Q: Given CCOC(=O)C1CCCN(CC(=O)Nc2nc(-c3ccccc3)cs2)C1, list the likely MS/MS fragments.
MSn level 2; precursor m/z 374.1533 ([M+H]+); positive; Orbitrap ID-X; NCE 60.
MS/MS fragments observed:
44.0494 ... 0.033 <C2H6N+>, 99.0439 ... 0.317 <C5H7O2+>, 124.0757 ... 0.026 <C7H10NO+>, 127.0753 ... 0.183 <C7H11O2+>, 142.0863 ... 0.512 <C7H12NO2+>, 170.1178 ... 1.000 <C9H16NO2+>, 177.0484 ... 0.039 <C9H9N2S+>
